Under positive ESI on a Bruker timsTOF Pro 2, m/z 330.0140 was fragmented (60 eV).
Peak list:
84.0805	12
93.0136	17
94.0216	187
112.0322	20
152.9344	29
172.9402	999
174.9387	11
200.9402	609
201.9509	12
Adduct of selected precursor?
[M+H]+
Suggest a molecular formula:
C13H13BrFNO3
What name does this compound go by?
1-(2-bromo-5-fluorobenzamido)cyclopentane-1-carboxylic acid
What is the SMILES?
O=C(NC1(C(=O)O)CCCC1)c1cc(F)ccc1Br
